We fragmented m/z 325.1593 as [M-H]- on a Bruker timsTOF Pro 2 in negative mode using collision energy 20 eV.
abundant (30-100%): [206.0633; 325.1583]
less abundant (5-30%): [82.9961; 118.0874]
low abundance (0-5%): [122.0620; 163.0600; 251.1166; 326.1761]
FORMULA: C16H26N2O3S
SMILES: COCC(O)CN(C)C(=O)NC(c1cccs1)C1CCCC1
